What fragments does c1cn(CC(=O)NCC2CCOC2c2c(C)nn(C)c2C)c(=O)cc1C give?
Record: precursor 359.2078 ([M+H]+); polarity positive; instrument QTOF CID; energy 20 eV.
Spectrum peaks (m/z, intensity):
83.0501 403 C5H7O+
111.0922 21 C6H11N2+
122.0610 27 C7H8NO+
150.0558 999 C8H8NO2+
181.1345 148 C10H17N2O+
193.1347 270 C11H17N2O+
210.1610 28 C11H20N3O+
249.1244 318 C13H17N2O3+
359.2090 113 C19H27N4O3+
Collision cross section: 178.5
